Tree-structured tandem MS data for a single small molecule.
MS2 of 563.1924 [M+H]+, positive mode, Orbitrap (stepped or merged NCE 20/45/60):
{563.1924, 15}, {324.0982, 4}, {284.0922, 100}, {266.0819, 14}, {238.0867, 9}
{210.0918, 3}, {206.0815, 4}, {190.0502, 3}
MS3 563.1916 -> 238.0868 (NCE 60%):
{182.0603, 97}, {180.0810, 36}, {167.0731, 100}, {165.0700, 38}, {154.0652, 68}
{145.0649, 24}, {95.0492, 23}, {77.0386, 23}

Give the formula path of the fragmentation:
C32H27N4O6+ -(C17H15N3O4)-> C15H12NO2+
Identify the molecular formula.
C32H26N4O6
Report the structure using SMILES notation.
COc1cc2nccc(Oc3ccc(NC(=O)c4cc5c(n(-c6ccccc6)c4=O)CCCC5=O)nc3)c2cc1OC
